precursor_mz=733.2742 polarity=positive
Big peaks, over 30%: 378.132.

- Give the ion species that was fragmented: [2M+Na]+
- Determine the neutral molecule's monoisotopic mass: 355.1420
- Give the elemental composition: C20H21NO5
- Which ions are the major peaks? 378.132 C20H21NNaO5+
- Equivalents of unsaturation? 11
- MS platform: Bruker timsTOF Pro 2
- Energy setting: 20 eV
- CCS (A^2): 279.4
